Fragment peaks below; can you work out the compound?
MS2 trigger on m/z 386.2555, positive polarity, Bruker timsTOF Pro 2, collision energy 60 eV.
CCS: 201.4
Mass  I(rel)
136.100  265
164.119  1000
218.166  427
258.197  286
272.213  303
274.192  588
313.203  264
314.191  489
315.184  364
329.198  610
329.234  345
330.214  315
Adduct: [M+H]+
Formula: C21H31N5O2
Rdbe: 9
Smiles: Cc1noc(C2CCCOC2C2CCN(c3ccnc(C(C)(C)C)n3)CC2)n1
